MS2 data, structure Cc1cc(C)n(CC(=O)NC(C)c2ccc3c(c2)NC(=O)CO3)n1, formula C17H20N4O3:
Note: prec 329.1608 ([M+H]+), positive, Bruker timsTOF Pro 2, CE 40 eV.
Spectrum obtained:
'176.071','1000' = C10H10NO2+; '148.076','282' = C9H10NO+; '119.050','120' = C8H7O+; '106.066','82' = C7H8N+; '120.082','79' = C8H10N+; '91.055','65' = C7H7+; '109.077','44' = C6H9N2+; '131.050','40' = C9H7O+; '103.055','34' = C8H7+; '134.061','30' = C8H8NO+; '130.066','23' = C9H8N+; '118.066','21' = C8H8N+.
Collision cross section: 187.7
